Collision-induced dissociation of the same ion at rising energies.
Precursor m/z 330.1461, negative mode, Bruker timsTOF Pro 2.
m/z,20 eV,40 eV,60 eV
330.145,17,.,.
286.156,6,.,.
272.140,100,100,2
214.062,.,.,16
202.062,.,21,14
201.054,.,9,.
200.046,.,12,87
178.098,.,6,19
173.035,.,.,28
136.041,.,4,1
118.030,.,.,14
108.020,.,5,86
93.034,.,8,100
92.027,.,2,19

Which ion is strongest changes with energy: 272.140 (C15H18N3O2-) at the low end, 93.034 (C6H5O-) at the high end.
Adduct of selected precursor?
[M-H]-
Which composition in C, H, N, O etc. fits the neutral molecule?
C17H21N3O4
Structure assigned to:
2-(3-{[1-(3-methylbutyl)-1H-pyrazol-3-yl]carbamoyl}phenoxy)acetic acid
Structure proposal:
C(C)(C)CCn1ccc(NC(=O)c2cccc(OCC(=O)O)c2)n1
